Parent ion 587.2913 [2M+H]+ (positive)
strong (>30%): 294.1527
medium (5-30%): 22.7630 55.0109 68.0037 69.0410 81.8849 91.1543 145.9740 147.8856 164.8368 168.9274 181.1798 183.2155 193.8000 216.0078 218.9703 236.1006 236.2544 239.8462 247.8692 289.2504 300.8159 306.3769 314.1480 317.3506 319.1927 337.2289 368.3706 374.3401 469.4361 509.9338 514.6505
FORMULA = C16H20FNO3
SMILES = CCc1ccc(F)cc1C(=O)N1CCCCC1CC(=O)O
INSTRUMENT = Bruker timsTOF Pro 2
COLLISION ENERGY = 20/40/60 eV combined
CCS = 217.5
